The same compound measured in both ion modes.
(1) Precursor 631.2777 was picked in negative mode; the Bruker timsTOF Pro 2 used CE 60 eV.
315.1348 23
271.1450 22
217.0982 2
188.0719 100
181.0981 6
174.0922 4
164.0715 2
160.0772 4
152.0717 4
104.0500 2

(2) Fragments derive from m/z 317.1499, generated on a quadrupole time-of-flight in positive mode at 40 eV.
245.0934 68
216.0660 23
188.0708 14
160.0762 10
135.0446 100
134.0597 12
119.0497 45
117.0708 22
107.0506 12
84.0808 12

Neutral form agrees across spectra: 316.1425 from 631.2777 as [2M-H]-; 316.1426 from 317.1499 as [M+H]+.
Question: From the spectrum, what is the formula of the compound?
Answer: C17H20N2O4
Question: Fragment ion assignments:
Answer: from the [M+H]+ precursor, 245.0934 C13H13N2O3+, 216.0660 C12H10NO3+, 188.0708 C11H10NO2+, 135.0446 C8H7O2+, 119.0497 C8H7O+
Question: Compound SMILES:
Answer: C1(CN2CC(C(=O)NCc3cccc(C(=O)O)c3)CC2=O)CC1
